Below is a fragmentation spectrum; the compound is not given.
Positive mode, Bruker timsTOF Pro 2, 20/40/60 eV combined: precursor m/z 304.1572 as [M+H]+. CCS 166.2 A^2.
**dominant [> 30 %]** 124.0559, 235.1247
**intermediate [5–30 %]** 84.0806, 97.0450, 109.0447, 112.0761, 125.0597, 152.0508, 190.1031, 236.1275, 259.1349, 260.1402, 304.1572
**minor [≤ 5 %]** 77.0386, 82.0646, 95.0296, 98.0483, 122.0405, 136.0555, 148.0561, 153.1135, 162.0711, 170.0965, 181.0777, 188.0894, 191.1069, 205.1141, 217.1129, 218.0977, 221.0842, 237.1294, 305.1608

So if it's [M+H]+, the molecule itself is 304.1572 - 1.0073 = 303.1499 Da.
Of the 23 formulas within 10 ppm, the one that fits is C15H18FN5O (+1.3 ppm, RDBE 9).
Key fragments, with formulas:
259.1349 C14H16FN4+, loss of formamide (or NH3 + CO) (CH3NO)
235.1247 C13H16FN2O+, loss of C2H3N3
190.1031 C12H13FN+, loss of C3H6N4O
152.0508 C8H7FNO+, loss of C7H12N4
124.0559 C7H7FN+, loss of C8H12N4O
97.0450 C6H6F+, loss of C9H13N5O
84.0806 C5H10N+, loss of C10H9FN4O
Conclusion: 2-(4-fluorophenyl)-2-{2-[(1H-1,2,4-triazol-1-yl)methyl]pyrrolidin-1-yl}acetamide, C15H18FN5O, NC(=O)C(c1ccc(F)cc1)N1CCCC1Cn1cncn1.
